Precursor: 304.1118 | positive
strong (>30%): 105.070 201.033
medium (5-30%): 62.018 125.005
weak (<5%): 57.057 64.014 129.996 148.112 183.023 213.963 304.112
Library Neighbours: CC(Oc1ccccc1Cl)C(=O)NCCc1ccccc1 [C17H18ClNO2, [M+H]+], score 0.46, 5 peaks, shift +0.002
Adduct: [M+H]+
Formula: C15H17N3O2S
Fragments: 105.070 C8H9+
Smiles: CCNC(=O)c1nc(C(=O)NCCc2ccccc2)cs1
Name: N2-ETHYL-N4-(2-PHENYLETHYL)-1,3-THIAZOLE-2,4-DICARBOXAMIDE
Instrument: Orbitrap ID-X
Collision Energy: NCE 30%
